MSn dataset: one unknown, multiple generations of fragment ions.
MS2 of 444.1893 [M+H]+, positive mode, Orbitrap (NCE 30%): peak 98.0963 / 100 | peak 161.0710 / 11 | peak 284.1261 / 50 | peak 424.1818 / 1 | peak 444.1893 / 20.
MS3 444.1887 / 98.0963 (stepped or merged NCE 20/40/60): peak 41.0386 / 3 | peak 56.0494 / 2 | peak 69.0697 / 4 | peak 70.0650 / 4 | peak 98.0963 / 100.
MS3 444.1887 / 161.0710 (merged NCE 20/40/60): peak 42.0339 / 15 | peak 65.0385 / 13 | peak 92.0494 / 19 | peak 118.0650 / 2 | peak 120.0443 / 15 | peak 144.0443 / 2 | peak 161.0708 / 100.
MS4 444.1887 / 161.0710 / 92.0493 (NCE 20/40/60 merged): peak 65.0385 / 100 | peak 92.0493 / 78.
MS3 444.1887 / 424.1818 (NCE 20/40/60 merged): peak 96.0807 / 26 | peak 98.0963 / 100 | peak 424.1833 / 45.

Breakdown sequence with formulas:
C24H25F3N3O2+, minus C18H13F3N2O2 gives C6H12N+
C24H25F3N3O2+, minus C15H16F3NO gives C9H9N2O+, minus C3H3NO gives C6H6N+
C24H25F3N3O2+, minus FH gives C24H24F2N3O2+
FORMULA: C24H24F3N3O2
NAME: 2-methyl-3-[(1-{2-[3-(trifluoromethyl)phenyl]acetyl}piperidin-4-yl)methyl]-3,4-dihydroquinazolin-4-one
SMILES: Cc1nc2ccccc2c(=O)n1CC1CCN(C(=O)Cc2cccc(C(F)(F)F)c2)CC1
